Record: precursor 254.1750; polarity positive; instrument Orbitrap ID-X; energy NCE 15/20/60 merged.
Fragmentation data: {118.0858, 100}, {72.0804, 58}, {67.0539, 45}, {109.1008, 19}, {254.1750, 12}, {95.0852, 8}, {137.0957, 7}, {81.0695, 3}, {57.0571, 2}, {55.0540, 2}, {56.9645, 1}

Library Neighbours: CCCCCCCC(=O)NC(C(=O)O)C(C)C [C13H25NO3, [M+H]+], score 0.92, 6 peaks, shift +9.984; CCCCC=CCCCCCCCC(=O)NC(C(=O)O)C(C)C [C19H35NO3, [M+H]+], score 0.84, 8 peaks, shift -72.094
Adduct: [M+H]+
Neutral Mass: 253.1678
Candidate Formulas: C14H23NO3 (-0.3 ppm), C9H24ClN5O (+3.1 ppm), C8H24N5O2P (+3.8 ppm); 6 CHNOPSFCl formulas within 5 ppm
Formula: C14H23NO3
Smiles: CCC(C(=O)O)N(C)C(=O)CC1CC2CCC1C2
